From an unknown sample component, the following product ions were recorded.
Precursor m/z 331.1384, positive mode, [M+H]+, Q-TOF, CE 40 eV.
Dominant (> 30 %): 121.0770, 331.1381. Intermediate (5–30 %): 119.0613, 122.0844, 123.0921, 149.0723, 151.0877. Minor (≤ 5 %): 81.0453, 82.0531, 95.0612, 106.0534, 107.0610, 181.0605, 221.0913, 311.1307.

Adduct [M+H]+ -> M = 331.1384 - 1.0073 = 330.1311 Da
Taking C14H17F3N4O2 from the 58 candidates at 10 ppm (+2.3 ppm error, RDBE 7).
Fragment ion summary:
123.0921 C7H11N2+, loss of C7H7F3N2O2
122.0844 C7H10N2+, loss of C7H8F3N2O2
81.0453 C4H5N2+, loss of C10H13F3N2O2
Pretty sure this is O=C1CN(C(=O)C2CCCc3nccn32)CCN1CC(F)(F)F - formula checks out as C14H17F3N4O2.
